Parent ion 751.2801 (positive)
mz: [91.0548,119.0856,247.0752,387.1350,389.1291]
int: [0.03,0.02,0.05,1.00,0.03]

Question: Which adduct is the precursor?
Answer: [2M+Na]+
Question: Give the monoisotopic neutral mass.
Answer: 364.1457
Question: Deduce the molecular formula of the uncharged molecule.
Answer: C18H24N2O4S
Question: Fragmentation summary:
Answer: 387.1350 C18H24N2NaO4S+, 91.0548 C7H7+
Question: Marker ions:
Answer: 91.0548 = benzyl/tropylium
Question: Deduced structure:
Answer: CCC(NC(=O)C1CC(=O)N(C2CCS(=O)(=O)C2)C1)c1ccccc1
Question: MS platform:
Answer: Bruker timsTOF Pro 2
Question: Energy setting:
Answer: 60 eV
Question: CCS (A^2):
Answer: 258.2
